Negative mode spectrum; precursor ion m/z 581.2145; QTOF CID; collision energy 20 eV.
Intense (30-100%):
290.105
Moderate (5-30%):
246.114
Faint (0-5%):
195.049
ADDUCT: [2M-H]-
FORMULA: C15H17NO5
FRAGMENTS: 290.105 C15H16NO5-; 246.114 C14H16NO3-
RDBE: 8
GROUPS: carboxylic acid, amide, benzene ring
SMILES: O=C(NC1CC(C(=O)O)c2ccccc21)C1COCCO1
